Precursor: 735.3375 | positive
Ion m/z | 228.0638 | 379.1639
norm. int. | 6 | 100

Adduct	[2M+Na]+
Formula	C20H24N2O4
Precursor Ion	C40H48N4NaO8+
Smiles	COc1ccc(OC)c(-c2cc(C(=O)NCC3(C4CC4)CCC3)no2)c1
Instrument	Bruker timsTOF Pro 2
Collision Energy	60 eV
Ccs	282.9
